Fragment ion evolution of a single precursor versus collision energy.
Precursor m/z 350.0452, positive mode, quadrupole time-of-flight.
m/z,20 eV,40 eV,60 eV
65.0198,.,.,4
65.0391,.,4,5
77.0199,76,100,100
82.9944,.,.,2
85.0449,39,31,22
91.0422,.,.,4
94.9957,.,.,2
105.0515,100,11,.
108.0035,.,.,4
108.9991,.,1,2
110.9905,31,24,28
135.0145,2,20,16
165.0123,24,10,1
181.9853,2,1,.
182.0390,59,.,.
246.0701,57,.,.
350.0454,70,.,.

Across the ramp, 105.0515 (C5H7F2+) is the base peak at the low end and 77.0199 (C3H3F2+) at the high end.
Adduct	[M+H]+
Fragments	165.0123 C7H5N2OS+, 135.0145 C4H6FNOS+, 105.0515 C5H7F2+, 85.0449 C5H6F+, 77.0199 C3H3F2+
Formula	C12H13F2N3O3S2
Smiles	c1ccsc1-c1nc(CNS(=O)(=O)CC2(C)CC2(F)F)no1
